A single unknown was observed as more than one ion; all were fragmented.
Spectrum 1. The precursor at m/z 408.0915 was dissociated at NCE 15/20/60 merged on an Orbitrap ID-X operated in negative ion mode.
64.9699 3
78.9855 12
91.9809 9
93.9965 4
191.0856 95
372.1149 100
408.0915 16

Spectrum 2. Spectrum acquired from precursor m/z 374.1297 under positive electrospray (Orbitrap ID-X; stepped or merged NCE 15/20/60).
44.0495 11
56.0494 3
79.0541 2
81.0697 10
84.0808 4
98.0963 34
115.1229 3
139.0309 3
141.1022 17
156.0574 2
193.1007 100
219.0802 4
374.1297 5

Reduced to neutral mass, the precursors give 373.1221 from 408.0915 as [M+Cl]-; 373.1224 from 374.1297 as [M+H]+.
FORMULA: C16H24ClN3O3S
FRAGMENTS: from the [M+Cl]- precursor, 372.1149 C16H23ClN3O3S-; 191.0856 C7H15N2O2S-; 93.9965 CH4NO2S-; 91.9809 CH2NO2S-; 78.9855 CH3O2S-
SMILES: CS(=O)(=O)NCC1CCCCN1C(=O)NCCc1ccc(Cl)cc1
